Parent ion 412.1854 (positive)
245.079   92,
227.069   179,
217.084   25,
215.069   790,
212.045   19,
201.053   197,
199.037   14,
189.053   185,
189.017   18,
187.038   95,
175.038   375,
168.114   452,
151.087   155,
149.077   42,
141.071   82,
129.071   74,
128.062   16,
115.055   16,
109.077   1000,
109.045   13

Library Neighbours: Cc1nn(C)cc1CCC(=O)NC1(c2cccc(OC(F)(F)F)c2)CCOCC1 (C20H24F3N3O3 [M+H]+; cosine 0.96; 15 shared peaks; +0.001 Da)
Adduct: [M+H]+
Candidate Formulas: C13H30ClF3N5O2P (+0.8 ppm), C12H26ClF4N7O2 (+2.1 ppm), C20H24F3N3O3 (+2.8 ppm); 114 CHNOPSFCl formulas within 10 ppm
Formula: C20H24F3N3O3
Rdbe: 9
Smiles: Cc1c(CCC(=O)NC2(c3cccc(OC(F)(F)F)c3)CCOCC2)cnn1C
Instrument: Bruker timsTOF Pro 2
Collision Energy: 40 eV
Ccs: 187.2
